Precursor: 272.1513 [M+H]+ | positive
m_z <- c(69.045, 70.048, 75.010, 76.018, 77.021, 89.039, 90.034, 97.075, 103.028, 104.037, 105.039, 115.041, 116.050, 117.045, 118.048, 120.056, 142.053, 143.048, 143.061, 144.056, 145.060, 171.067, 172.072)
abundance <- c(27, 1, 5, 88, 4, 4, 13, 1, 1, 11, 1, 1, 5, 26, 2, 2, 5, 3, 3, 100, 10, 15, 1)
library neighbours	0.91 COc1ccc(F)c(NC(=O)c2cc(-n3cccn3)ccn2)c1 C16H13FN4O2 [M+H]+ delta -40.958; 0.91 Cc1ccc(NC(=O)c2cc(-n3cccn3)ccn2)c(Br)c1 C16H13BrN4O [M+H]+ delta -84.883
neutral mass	271.1433
formula	C14H17N5O
fragments	171.067 C9H7N4+, 144.056 C8H6N3+, 117.045 C7H5N2+, 104.037 C6H4N2+, 90.034 C6H4N+, 76.018 C5H2N+, 75.010 C5HN+, 69.045 C3H5N2+
groups	amide; secondary amine; pyridine; piperazine; pyrazole
smiles	CC1CN(C(=O)c2cc(-n3cccn3)ccn2)CCN1
instrument	Bruker timsTOF Pro 2
collision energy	60 eV
ccs	162.5
